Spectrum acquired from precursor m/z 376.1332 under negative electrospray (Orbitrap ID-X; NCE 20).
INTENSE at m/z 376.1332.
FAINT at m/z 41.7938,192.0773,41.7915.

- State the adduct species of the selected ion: [M-H]-
- Composition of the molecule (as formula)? C18H23N3O4S
- DBE: 9
- Can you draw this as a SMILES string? CCc1ccc(S(C)(=O)=O)cc1C(=O)Nc1cc(C2CCOCC2)[nH]n1
